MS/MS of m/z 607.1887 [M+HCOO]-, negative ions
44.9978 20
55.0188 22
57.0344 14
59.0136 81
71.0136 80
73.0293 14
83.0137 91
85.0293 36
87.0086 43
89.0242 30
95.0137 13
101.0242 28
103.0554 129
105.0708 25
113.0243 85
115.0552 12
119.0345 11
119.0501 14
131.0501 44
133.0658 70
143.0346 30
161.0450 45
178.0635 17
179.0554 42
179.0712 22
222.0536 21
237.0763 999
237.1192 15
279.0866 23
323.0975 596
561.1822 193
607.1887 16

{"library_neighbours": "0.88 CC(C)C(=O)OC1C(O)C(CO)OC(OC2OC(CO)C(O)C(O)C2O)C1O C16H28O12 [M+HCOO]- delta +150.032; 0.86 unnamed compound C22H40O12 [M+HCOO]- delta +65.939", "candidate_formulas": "C25H39Cl2F3O4S (+1.2 ppm), C24H34O15 (+1.3 ppm), C30H31F4O4P (+1.6 ppm), C22H39FO11S2 (-2.3 ppm), C18H35N4O14P (+3.1 ppm); 311 CHNOPSFCl formulas within 5 ppm", "formula": "C24H34O15", "fragments": "561.1822 C24H33O15-; 323.0975 C12H19O10-; 237.0763 C12H13O5-", "neutral_losses": "CH2O2 (formic acid from the adduct) to 561.1822", "diagnostic_ions": "113.0243 = hexuronic-acid or hexose ring fragment, 59.0136 = acetate or sugar cross-ring ion", "name": "Glomeratose A", "smiles": "COc1cc(C=CC(=O)OC2C(O)C(CO)OC2(CO)OC2OC(CO)C(O)C(O)C2O)cc(OC)c1OC", "reported_from": "Polygala sibirica, Polygala glomerata, Asemeia floribunda", "instrument": "Orbitrap ID-X, MSn scans merged into one pseudo-MS2", "collision_energy": "stepped or merged NCE 15/20/40/60"}
